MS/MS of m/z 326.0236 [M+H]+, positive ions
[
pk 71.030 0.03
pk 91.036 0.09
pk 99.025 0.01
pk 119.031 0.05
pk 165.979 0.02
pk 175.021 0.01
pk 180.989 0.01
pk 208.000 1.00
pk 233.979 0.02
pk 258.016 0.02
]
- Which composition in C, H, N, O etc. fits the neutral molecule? C13H9F2N3OS2
- Identify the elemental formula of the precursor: C13H10F2N3OS2+
- Note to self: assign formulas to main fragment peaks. 208.000 C8H6N3S2+; 119.031 C5H5F2O+; 91.036 C4H5F2+
- Candidate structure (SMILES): c12ncsc1ccc1nc(NC(=O)C3CC(F)(F)C3)sc12
- MS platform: Bruker timsTOF Pro 2
- CE: 40 eV
- CCS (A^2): 170.1
